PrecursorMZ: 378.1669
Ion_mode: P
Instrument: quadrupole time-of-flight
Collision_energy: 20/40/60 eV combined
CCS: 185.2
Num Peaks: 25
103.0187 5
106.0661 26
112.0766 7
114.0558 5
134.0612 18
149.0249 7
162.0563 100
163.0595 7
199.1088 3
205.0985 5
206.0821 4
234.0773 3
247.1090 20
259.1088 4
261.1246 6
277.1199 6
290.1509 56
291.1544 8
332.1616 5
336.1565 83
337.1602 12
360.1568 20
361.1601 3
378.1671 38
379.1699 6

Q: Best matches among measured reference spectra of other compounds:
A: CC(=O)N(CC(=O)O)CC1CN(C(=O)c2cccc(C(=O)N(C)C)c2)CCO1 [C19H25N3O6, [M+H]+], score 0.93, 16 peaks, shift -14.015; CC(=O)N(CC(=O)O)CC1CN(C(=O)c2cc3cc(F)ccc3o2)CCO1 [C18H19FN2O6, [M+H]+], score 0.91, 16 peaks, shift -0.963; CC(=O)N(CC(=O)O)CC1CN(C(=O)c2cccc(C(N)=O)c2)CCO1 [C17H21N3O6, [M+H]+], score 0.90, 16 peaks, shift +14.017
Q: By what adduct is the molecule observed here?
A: [M+H]+
Q: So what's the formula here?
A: C18H23N3O6
Q: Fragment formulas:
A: 336.1565 C16H22N3O5+, 290.1509 C15H20N3O3+, 162.0563 C9H8NO2+
Q: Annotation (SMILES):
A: CNC(=O)c1cccc(C(=O)N2CCOC(CN(CC(=O)O)C(C)=O)C2)c1
